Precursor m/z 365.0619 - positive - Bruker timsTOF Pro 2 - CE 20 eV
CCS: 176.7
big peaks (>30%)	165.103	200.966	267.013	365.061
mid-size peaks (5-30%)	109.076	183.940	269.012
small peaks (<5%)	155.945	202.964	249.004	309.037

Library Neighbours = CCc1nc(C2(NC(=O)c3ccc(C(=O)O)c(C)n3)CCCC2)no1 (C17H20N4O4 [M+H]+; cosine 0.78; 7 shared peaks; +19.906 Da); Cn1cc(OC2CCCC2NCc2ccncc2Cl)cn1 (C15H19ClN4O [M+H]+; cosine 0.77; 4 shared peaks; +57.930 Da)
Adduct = [M+H]+
Formula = C15H17BrN4O2
Rdbe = 9
Smiles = CCc1nc(C2(NC(=O)c3ccc(Br)cn3)CCCC2)no1
